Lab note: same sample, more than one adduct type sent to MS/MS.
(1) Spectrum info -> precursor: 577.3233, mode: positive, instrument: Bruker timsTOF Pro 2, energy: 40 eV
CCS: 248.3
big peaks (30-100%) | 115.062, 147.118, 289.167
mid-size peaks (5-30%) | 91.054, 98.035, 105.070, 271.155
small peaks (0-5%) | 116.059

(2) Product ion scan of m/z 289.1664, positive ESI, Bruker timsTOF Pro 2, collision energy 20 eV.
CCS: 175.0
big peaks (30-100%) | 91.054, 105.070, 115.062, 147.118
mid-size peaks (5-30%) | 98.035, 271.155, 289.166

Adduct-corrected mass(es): 288.1580 from 577.3233 as [2M+H]+, 288.1591 from 289.1664 as [M+H]+.
- Predicted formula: C15H20N4O2
- Annotated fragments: from the [M+H]+ precursor, 147.118 C11H15+, 115.062 C3H7N4O+, 105.070 C8H9+, 98.035 C3H4N3O+, 91.054 C7H7+
- Structure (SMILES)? CC(C)CC(C(=O)NCc1n[nH]c(=O)[nH]1)c1ccccc1
